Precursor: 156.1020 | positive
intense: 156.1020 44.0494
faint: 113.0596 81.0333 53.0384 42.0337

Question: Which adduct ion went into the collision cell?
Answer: [M+H]+
Question: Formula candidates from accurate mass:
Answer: C8H13NO2 (+0.6 ppm)
Question: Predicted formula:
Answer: C8H13NO2
Question: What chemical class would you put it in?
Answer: Alkaloids and derivatives
Question: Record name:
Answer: arecoline
Question: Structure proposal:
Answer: COC(=O)C1=CCCN(C)C1
Question: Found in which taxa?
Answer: Areca catechu
Question: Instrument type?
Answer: Orbitrap ID-X
Question: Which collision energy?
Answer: NCE 20/30/60 merged
